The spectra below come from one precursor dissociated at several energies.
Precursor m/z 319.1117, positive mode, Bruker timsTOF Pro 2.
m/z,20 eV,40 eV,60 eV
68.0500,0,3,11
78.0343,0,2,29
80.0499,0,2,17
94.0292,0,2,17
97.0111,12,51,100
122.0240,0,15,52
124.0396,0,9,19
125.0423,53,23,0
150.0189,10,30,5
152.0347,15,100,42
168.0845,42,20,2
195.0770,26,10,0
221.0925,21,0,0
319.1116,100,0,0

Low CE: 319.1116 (C16H19N2O3S+) most intense. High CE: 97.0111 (C5H5S+) most intense.
How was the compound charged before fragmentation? [M+H]+
Fragmentation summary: 221.0925 C11H13N2O3+, 195.0770 C9H11N2O3+, 168.0845 C9H14NS+, 152.0347 C7H6NO3+, 150.0189 C7H4NO3+, 125.0423 C7H9S+, 124.0396 C6H6NO2+, 122.0240 C6H4NO2+
Neutral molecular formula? C16H18N2O3S
Write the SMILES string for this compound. CCN(C(=O)c1cncc(C(=O)O)c1)C(C)Cc1ccsc1
